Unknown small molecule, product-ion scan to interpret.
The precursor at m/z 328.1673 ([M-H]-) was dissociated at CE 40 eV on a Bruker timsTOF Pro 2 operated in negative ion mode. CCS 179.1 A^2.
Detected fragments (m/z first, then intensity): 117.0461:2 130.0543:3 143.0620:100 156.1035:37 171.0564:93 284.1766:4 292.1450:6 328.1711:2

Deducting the [M-H]- adduct from the precursor gives 328.1673 + 1.0073 = 329.1746 Da.
Accurate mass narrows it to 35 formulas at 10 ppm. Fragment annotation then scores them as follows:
C18H23N3O3 +1.9 ppm, 97%
C14H27F3NO2P +4.3 ppm, 99%
C12H24N7O2P +5.1 ppm, 100%
Candidate C18H23N3O3 preferred (+1.9 ppm, RDBE 9); candidates such as C12H24N7O2P achieve the same coverage only with more heteroatom kinds.
The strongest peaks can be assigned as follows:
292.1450 C18H18N3O-, loss of two waters (H4O2)
284.1766 C17H22N3O-, loss of carbon dioxide (CO2)
171.0564 C10H7N2O-, loss of C8H15NO2
156.1035 C8H14NO2-, loss of C10H8N2O
143.0620 C9H7N2-, loss of C9H15NO3
The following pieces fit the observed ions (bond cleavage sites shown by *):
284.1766 *CCC1CCCN(C(=O)CCc2nc3ccccc3[nH]2)C1
171.0564 *C(=O)CCc1nc2ccccc2[nH]1
156.1035 *N1CCCC(CCC(=O)O)C1
143.0620 *CCc1nc2ccccc2[nH]1
Spectrum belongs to 3-{1-[3-(1H-1,3-benzodiazol-2-yl)propanoyl]piperidin-3-yl}propanoic acid (C18H23N3O3); structure given as O=C(O)CCC1CCCN(C(=O)CCc2nc3ccccc3[nH]2)C1.
